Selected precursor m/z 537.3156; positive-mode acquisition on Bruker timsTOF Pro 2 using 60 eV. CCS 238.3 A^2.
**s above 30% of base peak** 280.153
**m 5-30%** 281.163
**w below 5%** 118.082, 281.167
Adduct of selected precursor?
[2M+Na]+
Neutral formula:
C13H23NO4
Annotated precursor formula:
C26H46N2NaO8+
Which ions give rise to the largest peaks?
280.153 C13H23NNaO4+
